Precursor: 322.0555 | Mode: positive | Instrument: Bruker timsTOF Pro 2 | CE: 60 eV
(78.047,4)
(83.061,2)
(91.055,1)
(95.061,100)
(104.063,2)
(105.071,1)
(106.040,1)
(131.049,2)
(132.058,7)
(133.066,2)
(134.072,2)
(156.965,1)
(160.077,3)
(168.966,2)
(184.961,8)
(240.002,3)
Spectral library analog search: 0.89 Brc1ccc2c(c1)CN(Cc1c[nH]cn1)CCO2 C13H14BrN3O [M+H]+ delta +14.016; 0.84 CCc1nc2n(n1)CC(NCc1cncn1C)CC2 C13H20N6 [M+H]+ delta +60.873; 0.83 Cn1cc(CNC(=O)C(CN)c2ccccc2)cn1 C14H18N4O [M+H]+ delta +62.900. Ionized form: [M+H]+. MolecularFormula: C14H16BrN3O. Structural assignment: Cn1ccnc1CN1CCOc2ccc(Br)cc2C1.
